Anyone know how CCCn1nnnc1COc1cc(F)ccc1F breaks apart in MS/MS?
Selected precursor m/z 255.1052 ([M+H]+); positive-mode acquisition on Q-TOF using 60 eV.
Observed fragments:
74.016, 6.6
75.024, 14.0
85.052, 18.5 = C2H5N4+
95.030, 44.7 = C6H4F+
113.020, 100.0 = C6H3F2+
115.036, 16.2 = C6H5F2+
141.027, 11.9
143.031, 6.1 = C7H5F2O+
Collision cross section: 154.1
